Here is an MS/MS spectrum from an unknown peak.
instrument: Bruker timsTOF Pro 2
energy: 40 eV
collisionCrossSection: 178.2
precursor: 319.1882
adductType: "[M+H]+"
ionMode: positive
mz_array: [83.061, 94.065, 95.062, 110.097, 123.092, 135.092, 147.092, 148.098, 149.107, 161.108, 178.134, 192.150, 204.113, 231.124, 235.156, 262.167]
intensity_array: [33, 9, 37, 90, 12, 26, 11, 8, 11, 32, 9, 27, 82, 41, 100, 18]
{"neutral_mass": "318.1804", "precursor_ion": "C15H23N6O2+", "fragments": "235.156 C12H19N4O+; 204.113 C11H14N3O+; 192.150 C11H18N3+; 161.108 C10H13N2+; 135.092 C8H11N2+; 110.097 C7H12N+; 95.062 C5H7N2+; 83.061 C4H7N2+", "formula": "C15H22N6O2", "rdbe": "8", "groups": "amide; tertiary amine; piperidine; imidazole", "smiles": "Cc1nonc1C(=O)NCC1CCCN(C)C1c1cncn1C"}
